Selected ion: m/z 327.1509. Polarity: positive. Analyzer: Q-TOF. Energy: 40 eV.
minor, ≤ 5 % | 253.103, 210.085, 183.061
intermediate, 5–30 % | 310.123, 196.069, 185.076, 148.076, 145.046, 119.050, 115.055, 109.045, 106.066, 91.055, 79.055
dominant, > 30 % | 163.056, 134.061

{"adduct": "[M+H]+", "formula": "C19H19FN2O2", "precursor_ion": "C19H20FN2O2+", "fragments": "310.123 C19H17FNO2+, 163.056 C10H8FO+, 145.046 C10H6F+, 109.045 C7H6F+, 91.055 C7H7+", "neutral_losses": "H3N (ammonia) to 310.123", "rdbe": "11", "smiles": "CN(Cc1cccc(C(N)=O)c1)C(=O)C1CC1c1ccccc1F"}
